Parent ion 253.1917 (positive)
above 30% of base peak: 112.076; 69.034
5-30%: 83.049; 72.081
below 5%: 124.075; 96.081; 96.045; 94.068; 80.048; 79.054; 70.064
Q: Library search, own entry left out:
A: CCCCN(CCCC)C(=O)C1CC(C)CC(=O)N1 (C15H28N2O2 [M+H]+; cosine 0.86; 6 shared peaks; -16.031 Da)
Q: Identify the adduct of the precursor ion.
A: [M+H]+
Q: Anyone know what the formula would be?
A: C14H24N2O2
Q: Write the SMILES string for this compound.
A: CC1CC(=O)NC(C(=O)NC2C(C)(C)C2(C)C)C1
Q: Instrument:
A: Bruker timsTOF Pro 2
Q: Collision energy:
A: 60 eV
Q: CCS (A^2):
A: 169.8
